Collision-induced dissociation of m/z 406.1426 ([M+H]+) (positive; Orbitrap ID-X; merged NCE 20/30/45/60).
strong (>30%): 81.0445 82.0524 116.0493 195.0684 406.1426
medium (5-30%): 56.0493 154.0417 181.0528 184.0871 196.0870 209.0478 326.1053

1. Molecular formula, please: C22H20ClN5O
2. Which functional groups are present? lactam, tertiary amine, nitrile, benzene ring, piperazine, imidazole, aryl chloride
3. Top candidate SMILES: c1cc(Cl)cc(N2CCN(Cc3cncn3Cc3ccc(C#N)cc3)CC2=O)c1
